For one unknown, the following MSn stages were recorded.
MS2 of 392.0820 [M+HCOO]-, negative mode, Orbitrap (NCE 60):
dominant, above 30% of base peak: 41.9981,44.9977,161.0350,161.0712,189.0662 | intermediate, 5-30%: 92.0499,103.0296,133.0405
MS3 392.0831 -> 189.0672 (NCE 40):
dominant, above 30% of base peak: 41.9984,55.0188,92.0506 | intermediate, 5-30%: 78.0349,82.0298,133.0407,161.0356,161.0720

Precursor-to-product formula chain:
C18H16ClFN3O4- -(C8H7ClFNO2)-> C10H9N2O2-
FORMULA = C17H15ClFN3O2
SMILES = O=C(NCc1cccnc1)C1CC(=O)N(c2ccc(Cl)c(F)c2)C1
NAME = EiM08-09420
